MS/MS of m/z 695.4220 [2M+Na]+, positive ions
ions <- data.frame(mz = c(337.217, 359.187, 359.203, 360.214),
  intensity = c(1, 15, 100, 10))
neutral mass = 336.2161
formula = C17H28N4O3
rdbe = 6
instrument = Bruker timsTOF Pro 2
collision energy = 20 eV
